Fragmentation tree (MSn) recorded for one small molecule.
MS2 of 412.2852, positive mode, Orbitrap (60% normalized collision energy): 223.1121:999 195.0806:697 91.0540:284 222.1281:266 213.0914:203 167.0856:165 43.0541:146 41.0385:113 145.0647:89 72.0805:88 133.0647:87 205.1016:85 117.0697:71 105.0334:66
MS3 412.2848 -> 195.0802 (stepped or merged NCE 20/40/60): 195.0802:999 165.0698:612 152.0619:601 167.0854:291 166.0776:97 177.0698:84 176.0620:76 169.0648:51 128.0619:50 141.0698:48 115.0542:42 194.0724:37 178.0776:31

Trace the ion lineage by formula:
C26H38NO3+ -(C12H27NO2)-> C14H11O+
{"adduct": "[M+H]+", "formula": "C26H37NO3", "class": "Benzenoids > Benzene and substituted derivatives > Diphenylmethanes", "smiles": "C(C)(C)C(=O)Oc1ccc(CO)cc1C(CCN(C(C)C)C(C)C)c1ccccc1", "name": "Fesoterodine"}
